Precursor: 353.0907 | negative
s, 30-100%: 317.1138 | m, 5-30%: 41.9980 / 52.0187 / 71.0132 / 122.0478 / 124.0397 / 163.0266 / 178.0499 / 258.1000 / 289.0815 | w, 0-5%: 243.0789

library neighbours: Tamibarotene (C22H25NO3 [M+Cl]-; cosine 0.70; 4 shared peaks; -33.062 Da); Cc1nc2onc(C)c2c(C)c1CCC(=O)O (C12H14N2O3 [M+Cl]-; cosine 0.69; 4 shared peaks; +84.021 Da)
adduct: [M+Cl]-
neutral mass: 318.1216
candidate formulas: C16H18N2O5 (-0.9 ppm), C9H21ClF2N6S (+2.5 ppm), C17H22N2S2 (-3.6 ppm), C10H24Cl2N4O3 (-3.9 ppm); 26 CHNOPSFCl formulas within 5 ppm
formula: C16H18N2O5
precursor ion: C16H18ClN2O5-
neutral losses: ClH (hydrogen chloride) to 317.1138
rdbe: 9
smiles: o1nc2c(c1NC(=O)c1cc(OC)c(OC)c(OC)c1)CCC2
instrument: Orbitrap ID-X
collision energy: merged NCE 20/30/60
